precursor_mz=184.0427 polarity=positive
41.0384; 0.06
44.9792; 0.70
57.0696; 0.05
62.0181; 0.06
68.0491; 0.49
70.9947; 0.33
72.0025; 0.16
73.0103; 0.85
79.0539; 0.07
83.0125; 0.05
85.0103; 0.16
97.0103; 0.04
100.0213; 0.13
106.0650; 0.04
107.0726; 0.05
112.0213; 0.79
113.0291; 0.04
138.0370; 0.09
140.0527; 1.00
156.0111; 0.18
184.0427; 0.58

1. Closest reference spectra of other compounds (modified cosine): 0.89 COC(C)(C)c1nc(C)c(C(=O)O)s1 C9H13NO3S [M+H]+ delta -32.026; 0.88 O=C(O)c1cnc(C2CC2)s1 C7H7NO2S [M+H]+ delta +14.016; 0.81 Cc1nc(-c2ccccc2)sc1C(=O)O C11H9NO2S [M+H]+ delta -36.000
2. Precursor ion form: [M+H]+
3. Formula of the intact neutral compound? C8H9NO2S
4. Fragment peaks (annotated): 156.0111 C6H6NO2S+; 140.0527 C7H10NS+; 138.0370 C7H8NS+; 112.0213 C5H6NS+; 100.0213 C4H6NS+
5. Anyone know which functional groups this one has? carboxylic acid; thiazole
6. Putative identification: 2-cyclopropyl-4-methyl-1,3-thiazole-5-carboxylic acid
7. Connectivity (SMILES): Cc1nc(C2CC2)sc1C(=O)O
8. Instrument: Orbitrap ID-X
9. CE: NCE 45
